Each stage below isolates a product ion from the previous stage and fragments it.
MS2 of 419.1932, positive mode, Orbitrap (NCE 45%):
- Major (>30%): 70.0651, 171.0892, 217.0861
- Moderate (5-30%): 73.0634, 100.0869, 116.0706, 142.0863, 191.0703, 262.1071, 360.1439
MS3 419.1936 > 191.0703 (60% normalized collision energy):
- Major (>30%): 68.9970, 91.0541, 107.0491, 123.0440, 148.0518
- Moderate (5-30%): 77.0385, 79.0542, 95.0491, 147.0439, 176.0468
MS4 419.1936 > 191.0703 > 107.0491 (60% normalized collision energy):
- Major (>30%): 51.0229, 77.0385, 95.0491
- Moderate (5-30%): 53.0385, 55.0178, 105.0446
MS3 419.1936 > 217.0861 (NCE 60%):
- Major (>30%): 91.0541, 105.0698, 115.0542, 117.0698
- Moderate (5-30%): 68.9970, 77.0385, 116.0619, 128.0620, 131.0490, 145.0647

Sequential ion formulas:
C20H27N4O6+ -(C9H16N4O3)-> C11H11O3+
C20H27N4O6+ -(C7H14N4O3)-> C13H13O3+
{"adduct": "[M+H]+", "formula": "C20H26N4O6", "name": "EiM08-08824", "smiles": "CCc1cc(=O)oc2cc(OC(C)C(=O)NC(CCCN=C(N)N)C(=O)O)ccc12"}
